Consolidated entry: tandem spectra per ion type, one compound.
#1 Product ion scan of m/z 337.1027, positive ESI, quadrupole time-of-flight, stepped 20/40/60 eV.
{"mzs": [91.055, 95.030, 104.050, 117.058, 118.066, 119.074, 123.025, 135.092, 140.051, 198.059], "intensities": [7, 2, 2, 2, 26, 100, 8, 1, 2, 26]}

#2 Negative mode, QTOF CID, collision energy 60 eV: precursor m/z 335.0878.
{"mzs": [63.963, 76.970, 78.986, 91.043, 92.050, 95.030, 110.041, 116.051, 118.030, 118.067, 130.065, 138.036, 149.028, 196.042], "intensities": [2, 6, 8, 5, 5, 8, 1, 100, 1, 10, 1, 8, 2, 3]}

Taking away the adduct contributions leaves 336.0954 from 337.1027 as [M+H]+, 336.0951 from 335.0878 as [M-H]-.
1. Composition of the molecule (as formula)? C16H17FN2O3S
2. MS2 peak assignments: from the [M-H]- precursor, 138.036 C7H5FNO-, 116.051 C8H6N-, 95.030 C6H4F-, 78.986 CH3O2S-, 76.970 CHO2S-
3. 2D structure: CC(NC(=O)c1ccc(F)cc1)c1ccccc1NS(C)(=O)=O
